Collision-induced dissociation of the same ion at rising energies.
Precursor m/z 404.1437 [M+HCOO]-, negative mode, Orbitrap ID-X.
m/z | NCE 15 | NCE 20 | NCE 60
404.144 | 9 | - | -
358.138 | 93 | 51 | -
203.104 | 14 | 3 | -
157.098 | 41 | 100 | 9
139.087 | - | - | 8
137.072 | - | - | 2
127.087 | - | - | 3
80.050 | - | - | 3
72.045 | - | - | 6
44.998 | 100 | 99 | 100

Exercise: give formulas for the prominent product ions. 358.138 C16H19F3N3O3-, 157.098 C7H13N2O2-. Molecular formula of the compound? C16H20F3N3O3. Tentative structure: CNC(=O)CC1CN(C(=O)NCc2cccc(C(F)(F)F)c2)CC1O.
